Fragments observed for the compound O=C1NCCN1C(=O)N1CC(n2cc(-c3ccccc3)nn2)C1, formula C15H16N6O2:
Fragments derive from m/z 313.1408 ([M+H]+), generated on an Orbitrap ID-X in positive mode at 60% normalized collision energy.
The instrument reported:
42.0337 33 C2H4N+
56.0492 999 C3H6N+
70.0284 354 C3H4NO+
82.0285 34 C4H4NO+
85.0393 33 C3H5N2O+
91.0540 41
103.0540 33
116.0493 106
128.0619 33
129.0697 50
131.0450 83
156.0807 57
